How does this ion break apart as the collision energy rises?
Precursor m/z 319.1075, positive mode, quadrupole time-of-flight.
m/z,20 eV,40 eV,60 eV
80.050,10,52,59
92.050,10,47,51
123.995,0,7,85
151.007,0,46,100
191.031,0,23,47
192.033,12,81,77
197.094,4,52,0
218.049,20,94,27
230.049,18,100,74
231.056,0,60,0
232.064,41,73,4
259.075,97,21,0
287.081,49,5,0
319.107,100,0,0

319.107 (C14H16ClN6O+) is most intense at low collision energy but is overtaken by 151.007 (C7H4ClN2+) at high collision energy.
Q: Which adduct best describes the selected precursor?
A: [M+H]+
Q: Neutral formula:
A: C14H15ClN6O
Q: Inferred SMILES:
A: c1(C#N)cc(Cl)c(N2CC(OC)C(c3c[nH]nn3)C2)nc1C
Q: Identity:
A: 5-chloro-6-[(3S,4S)-3-methoxy-4-(1H-1,2,3-triazol-4-yl)pyrrolidin-1-yl]-2-methylpyridine-3-carbonitrile
